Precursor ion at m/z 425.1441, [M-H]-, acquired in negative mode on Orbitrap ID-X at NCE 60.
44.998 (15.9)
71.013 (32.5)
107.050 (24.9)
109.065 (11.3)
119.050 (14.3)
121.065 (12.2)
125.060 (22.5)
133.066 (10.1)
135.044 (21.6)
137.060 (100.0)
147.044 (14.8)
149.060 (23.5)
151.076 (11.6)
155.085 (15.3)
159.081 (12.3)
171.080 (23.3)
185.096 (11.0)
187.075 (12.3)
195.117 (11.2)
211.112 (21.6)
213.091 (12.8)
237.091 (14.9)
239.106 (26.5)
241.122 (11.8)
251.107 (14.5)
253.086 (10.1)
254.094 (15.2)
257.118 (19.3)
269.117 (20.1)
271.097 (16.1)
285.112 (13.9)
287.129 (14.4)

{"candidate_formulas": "C15H25F6N2O3P (+1.6 ppm), C19H25Cl2FN6 (+2.8 ppm), C20H26O10 (-2.9 ppm), C27H23ClN2O (+3.5 ppm), C16H23ClN8O4 (-4.0 ppm); 106 CHNOPSFCl formulas within 5 ppm", "formula": "C20H26O10", "fragments": "137.060 C8H9O2-; 107.050 C7H7O-; 71.013 C3H3O2-", "rdbe": "8", "class": "Lipids and lipid-like molecules > Prenol lipids", "np_class": "Terpenoids > Triterpenoids > Quassinoids", "name": "yadanziolide A", "smiles": "C1C2C(C)=CC(=O)C(O)C2(C)C2C(O)C(O)C3(CO)OCC24C1OC(=O)C(O)C34O", "reported_from": "Brucea javanica, Brucea mollis"}
